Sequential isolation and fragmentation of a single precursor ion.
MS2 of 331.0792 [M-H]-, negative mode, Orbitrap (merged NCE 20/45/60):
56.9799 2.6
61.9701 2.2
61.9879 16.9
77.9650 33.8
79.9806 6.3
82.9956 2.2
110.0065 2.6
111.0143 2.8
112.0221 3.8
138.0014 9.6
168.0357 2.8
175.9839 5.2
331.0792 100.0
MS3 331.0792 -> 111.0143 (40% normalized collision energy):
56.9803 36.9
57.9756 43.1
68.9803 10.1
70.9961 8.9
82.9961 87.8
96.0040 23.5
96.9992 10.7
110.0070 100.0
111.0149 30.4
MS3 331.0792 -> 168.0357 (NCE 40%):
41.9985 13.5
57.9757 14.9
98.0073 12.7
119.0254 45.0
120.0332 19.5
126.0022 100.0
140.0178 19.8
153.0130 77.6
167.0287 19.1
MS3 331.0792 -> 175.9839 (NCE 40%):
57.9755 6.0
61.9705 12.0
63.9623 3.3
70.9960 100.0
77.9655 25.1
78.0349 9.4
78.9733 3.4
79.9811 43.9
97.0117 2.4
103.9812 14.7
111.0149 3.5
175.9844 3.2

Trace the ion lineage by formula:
C13H19N2O4S2- -(C8H13NO2)-> C5H6NO2S2-
- Determine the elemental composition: C13H20N2O4S2
- Putative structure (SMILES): Cc1cc(S(N)(=O)=O)sc1C(=O)N(C)CC1CCCOC1
